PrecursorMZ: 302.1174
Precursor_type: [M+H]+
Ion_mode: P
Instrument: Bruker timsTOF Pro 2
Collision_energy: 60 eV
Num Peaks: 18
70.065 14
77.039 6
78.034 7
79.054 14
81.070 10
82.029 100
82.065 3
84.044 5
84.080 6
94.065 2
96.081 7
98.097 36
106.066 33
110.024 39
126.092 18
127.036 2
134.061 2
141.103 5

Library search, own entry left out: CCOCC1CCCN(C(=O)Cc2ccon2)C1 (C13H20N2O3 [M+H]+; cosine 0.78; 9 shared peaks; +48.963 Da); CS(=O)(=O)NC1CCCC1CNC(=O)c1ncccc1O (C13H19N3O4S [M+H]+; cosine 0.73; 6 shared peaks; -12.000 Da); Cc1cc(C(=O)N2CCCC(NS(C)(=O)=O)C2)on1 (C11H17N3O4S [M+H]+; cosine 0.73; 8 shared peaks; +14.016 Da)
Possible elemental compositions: C12H16F5NO2 (0.0 ppm), C12H19N3O4S (+1.6 ppm), C14H20ClNO4 (+6.8 ppm); 43 CHNOPSFCl formulas within 10 ppm
Which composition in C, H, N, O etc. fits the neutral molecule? C12H19N3O4S
Identify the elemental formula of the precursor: C12H20N3O4S+
Unsaturation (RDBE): 5
Identify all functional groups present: amide, sulfonamide, piperidine
Best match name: N-{[1-(3-methyl-1,2-oxazole-5-carbonyl)piperidin-2-yl]methyl}methanesulfonamide
Propose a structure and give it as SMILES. C1CCCN(C(=O)c2cc(C)no2)C1CNS(C)(=O)=O
